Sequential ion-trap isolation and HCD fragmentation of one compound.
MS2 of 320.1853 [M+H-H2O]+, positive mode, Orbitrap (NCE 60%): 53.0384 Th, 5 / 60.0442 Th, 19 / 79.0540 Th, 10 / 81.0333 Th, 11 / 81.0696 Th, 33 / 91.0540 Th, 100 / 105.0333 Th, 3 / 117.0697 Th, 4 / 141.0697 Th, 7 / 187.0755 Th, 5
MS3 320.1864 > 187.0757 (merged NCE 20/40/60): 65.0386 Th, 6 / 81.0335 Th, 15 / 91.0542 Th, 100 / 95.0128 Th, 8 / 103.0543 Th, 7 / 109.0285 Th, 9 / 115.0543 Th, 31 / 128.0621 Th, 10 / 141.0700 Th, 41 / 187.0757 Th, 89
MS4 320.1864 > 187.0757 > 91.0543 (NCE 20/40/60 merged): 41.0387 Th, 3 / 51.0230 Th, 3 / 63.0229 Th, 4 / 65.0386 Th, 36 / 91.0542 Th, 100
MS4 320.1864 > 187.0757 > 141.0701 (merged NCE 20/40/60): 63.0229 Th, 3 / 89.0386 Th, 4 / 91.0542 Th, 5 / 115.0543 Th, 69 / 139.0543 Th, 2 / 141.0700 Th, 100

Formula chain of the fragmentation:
C18H26NO4+ -(C6H15NO2)-> C12H11O2+ -(C5H4O2)-> C7H7+
C18H26NO4+ -(C6H15NO2)-> C12H11O2+ -(CH2O2)-> C11H9+
Chemical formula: C18H27NO5. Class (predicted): Benzenoids / Benzene and substituted derivatives. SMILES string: CC(C)(O)CC(CO)NC(=O)CC(O)CC(=O)Cc1ccccc1.
